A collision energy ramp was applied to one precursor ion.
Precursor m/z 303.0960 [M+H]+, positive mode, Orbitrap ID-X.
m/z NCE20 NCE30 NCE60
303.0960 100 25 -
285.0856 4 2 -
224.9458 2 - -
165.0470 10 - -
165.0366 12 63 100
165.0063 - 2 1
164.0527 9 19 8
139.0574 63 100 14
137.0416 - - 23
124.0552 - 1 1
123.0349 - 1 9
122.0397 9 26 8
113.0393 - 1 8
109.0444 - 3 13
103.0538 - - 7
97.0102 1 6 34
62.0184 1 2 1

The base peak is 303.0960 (C16H16FN2OS+) when the collision energy is low and 165.0366 (C9H9OS+) when it is high.
1. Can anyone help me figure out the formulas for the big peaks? 165.0366 C9H9OS+, 164.0527 C9H10NS+, 139.0574 C8H11S+, 137.0416 C8H9S+, 122.0397 C7H5FN+, 109.0444 C7H6F+, 97.0102 C5H5S+
2. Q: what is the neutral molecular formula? C16H15FN2OS
3. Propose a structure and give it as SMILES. C(=O)(NN=Cc1cccc(F)c1)c1csc2c1CCCC2
